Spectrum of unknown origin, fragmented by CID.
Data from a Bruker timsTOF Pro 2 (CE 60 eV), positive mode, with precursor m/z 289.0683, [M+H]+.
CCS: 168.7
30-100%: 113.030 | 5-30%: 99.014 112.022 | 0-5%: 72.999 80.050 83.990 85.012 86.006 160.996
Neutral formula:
C11H16N2O3S2
Canonical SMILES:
CCc1ncc(S(=O)(=O)N2CC3(CCOC3)C2)s1
Best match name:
2-[(2-ethyl-1,3-thiazol-5-yl)sulfonyl]-6-oxa-2-azaspiro[3.4]octane
